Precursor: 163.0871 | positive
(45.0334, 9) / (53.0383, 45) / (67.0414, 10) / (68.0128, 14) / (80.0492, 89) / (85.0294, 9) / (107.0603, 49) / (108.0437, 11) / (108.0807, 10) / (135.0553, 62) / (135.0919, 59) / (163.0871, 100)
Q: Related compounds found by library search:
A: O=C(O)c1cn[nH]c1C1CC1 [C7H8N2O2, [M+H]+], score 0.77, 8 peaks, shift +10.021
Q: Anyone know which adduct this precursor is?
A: [M+H-H2O]+
Q: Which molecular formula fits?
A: C9H12N2O2
Q: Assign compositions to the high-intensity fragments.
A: 135.0919 C8H11N2+; 135.0553 C7H7N2O+; 108.0437 C6H6NO+; 107.0603 C6H7N2+; 80.0492 C5H6N+
Q: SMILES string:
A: CCn1cc(C(=O)O)c(C2CC2)n1
Q: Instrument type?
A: Orbitrap ID-X
Q: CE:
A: merged NCE 20/30/60
